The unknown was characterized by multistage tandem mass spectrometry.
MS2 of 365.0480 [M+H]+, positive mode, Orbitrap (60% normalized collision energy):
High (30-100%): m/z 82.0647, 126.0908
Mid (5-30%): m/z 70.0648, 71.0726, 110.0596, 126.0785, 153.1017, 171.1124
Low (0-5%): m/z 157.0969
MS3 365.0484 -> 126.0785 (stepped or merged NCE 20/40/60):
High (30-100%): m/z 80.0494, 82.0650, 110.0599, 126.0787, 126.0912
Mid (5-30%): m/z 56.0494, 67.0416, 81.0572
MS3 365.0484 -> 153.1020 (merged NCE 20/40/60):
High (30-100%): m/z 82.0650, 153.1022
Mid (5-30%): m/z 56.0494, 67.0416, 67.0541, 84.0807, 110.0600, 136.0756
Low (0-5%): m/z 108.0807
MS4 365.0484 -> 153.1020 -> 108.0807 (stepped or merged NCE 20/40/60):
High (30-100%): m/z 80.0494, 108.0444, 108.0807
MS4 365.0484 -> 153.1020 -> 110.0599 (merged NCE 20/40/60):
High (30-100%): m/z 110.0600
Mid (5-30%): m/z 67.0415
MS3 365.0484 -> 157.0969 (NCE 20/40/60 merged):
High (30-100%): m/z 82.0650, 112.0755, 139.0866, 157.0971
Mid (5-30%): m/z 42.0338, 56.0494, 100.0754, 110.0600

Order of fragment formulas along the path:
C14H19Cl2N2O3S+ -(C8H9Cl2O2S)-> C6H10N2O+
C14H19Cl2N2O3S+ -(C6H6Cl2O2S)-> C8H13N2O+ -(CH3NO)-> C7H10N+
C14H19Cl2N2O3S+ -(C6H6Cl2O2S)-> C8H13N2O+ -(C2H5N)-> C6H8NO+
C14H19Cl2N2O3S+ -(C7H6Cl2OS)-> C7H13N2O2+
Formula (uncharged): C14H18Cl2N2O3S
Enter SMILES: c1(Cl)ccc(Cl)c([S+]([O-])CCN2CCCC(O)(C(N)=O)C2)c1
